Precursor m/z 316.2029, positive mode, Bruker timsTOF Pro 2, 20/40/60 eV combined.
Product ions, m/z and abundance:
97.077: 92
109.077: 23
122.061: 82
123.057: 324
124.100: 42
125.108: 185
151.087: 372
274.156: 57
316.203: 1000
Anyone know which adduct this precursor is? [M+H]+. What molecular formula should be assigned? C18H25N3O2. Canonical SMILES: CCn1nc(C)c(C(=O)Nc2ccc(OC(C)C)cc2C)c1C.
